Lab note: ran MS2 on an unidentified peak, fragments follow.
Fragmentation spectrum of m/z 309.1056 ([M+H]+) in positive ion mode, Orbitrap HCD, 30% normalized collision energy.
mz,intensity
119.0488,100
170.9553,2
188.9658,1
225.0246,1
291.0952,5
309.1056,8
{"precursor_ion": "C18H17N2OS+", "fragments": "291.0952 C18H15N2S+, 119.0488 C8H7O+", "formula": "C18H16N2OS", "rdbe": "12", "smiles": "Cc1ccc(C(=O)Nc2ncc(Cc3ccccc3)s2)cc1", "name": "N-(5-benzyl-1,3-thiazol-2-yl)-4-methylbenzamide"}
